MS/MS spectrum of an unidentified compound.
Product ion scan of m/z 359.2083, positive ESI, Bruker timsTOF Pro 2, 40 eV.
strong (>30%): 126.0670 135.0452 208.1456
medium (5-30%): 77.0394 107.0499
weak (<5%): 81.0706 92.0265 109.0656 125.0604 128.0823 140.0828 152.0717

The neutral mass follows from [M+H]+ as 359.2083 - 1.0073 = 358.2010 Da.
45 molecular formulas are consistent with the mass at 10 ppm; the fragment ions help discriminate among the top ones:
C12H26N10OS -0.4 ppm, 100%
C19H26N4O3 +1.5 ppm, 100%
C16H27FN4O4 -1.7 ppm, 100%
C17H31N2O4P -3.1 ppm, 100%
Candidate C19H26N4O3 preferred (+1.5 ppm, RDBE 9); candidates such as C12H26N10OS achieve the same coverage only with more heteroatom kinds.
Key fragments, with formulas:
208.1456 C11H18N3O+, loss of C8H9NO2
135.0452 C8H7O2+, loss of C11H20N4O; methylenedioxybenzyl or methoxybenzoyl
128.0823 C5H10N3O+, loss of C14H17NO2
126.0670 C5H8N3O+, loss of C14H19NO2
109.0656 C7H9O+, loss of C12H18N4O2
107.0499 C7H7O+, loss of C12H20N4O2
77.0394 C6H5+, loss of C13H22N4O3; phenyl
Possible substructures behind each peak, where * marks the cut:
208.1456 *C1CCCCC1Cc1nn(C)c(=O)n1C
135.0452 *C(=O)c1cccc(OC)c1
128.0823 *Cc1nn(C)c(=O)n1C
126.0670 *Cc1nn(C)c(=O)n1C
This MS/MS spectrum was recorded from COc1cccc(C(=O)NC2CCCCC2Cc2nn(C)c(=O)n2C)c1, which has the formula C19H26N4O3.
